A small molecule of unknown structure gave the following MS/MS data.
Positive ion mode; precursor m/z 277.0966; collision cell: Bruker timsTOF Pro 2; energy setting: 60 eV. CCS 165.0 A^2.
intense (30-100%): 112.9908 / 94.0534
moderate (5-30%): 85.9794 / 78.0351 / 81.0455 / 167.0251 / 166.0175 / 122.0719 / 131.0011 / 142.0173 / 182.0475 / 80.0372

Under [M+H]+, neutral M equals 277.0966 - 1.0073 = 276.0893 Da.
The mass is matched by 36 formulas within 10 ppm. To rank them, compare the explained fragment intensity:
C8H14FN6O2P -2.4 ppm, 100%
C12H13ClN6 +1.1 ppm, 97%
C9H14ClFN6O -3.0 ppm, 94%
C7H10F2N8O2 -0.6 ppm, 93%
C9H16N4O4S +0.4 ppm, 90%
Tie-break: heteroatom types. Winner C12H13ClN6 (+1.1 ppm, RDBE 9); runner-up C8H14FN6O2P needs more element kinds.
Annotated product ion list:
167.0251 C7H6ClN3+, loss of C5H8N3
166.0175 C7H5ClN3+, loss of C5H9N3
122.0719 C6H8N3+, loss of C6H6ClN3
112.9908 C4H2ClN2+, loss of C8H12N4
81.0455 C4H5N2+, loss of C8H9ClN4
Our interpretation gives 5-chloro-2-[4-(pyridazin-4-yl)piperazin-1-yl]pyrimidine (C12H13ClN6): Clc1cnc(N2CCN(c3ccnnc3)CC2)nc1
